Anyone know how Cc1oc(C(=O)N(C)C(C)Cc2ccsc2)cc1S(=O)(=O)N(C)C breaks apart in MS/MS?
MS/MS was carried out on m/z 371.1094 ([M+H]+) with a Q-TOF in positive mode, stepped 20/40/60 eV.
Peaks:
mz = [91.055,97.011,125.043,154.051,172.991,202.018,216.033,247.075,273.091,371.110]
intensity = [4,100,86,7,12,4,40,68,19,13]
CCS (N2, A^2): 181.4
